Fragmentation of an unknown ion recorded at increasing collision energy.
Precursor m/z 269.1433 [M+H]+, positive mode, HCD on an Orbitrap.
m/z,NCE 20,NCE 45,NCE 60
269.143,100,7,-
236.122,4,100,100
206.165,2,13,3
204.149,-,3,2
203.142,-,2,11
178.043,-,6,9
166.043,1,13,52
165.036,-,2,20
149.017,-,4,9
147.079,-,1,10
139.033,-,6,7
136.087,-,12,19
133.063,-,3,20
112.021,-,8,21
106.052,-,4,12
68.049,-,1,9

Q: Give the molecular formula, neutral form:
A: C12H20N4OS
Q: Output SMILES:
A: CC(C)CCNc1ncnc2c1S(=N)(=O)CCC2
